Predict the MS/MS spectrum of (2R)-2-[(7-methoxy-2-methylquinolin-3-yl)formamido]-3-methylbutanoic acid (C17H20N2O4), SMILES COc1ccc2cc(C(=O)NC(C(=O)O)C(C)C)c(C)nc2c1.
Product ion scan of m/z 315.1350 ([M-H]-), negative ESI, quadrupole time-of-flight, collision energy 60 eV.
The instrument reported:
(129.058, 6)[C9H7N-] (131.038, 9) (142.030, 2) (156.046, 15)[C10H6NO-] (157.053, 100)[C10H7NO-] (186.056, 3)[C11H8NO2-] (198.043, 2)[C11H6N2O2-] (211.051, 2)[C12H7N2O2-]
CCS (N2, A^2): 184.2
